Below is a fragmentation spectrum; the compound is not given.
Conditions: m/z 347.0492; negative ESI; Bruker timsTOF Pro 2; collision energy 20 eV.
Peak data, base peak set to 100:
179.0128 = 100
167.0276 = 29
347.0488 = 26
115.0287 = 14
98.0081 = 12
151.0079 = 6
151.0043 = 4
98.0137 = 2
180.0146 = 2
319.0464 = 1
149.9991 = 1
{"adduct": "[M-H]-", "formula": "C14H13ClN6OS", "smiles": "Cc1cnc(C(C)NC(=O)c2ccc(-n3cnnn3)cc2Cl)s1"}
